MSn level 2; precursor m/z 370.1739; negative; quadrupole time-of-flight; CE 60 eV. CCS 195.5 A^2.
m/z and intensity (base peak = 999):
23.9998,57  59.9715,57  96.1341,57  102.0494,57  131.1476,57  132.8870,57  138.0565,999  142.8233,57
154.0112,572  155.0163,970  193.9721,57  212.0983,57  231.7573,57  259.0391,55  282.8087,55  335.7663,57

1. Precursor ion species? [M-H]-
2. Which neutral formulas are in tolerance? C18H24F3N3O2 (-2.4 ppm), C16H32ClFNO3P (+5.2 ppm), C20H31Cl2NO (+7.8 ppm); 56 CHNOPSFCl formulas within 10 ppm
3. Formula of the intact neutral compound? C18H24F3N3O2
4. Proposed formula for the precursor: C18H23F3N3O2-
5. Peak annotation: 154.0112 C7H2F2NO-, 23.9998 C2-
6. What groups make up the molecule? amide, tertiary amine, benzene ring, piperidine, aryl fluoride
7. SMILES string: C(C)(C(=O)Nc1ccc(F)c(F)c1F)N1CCC(C(=O)NCCC)CC1
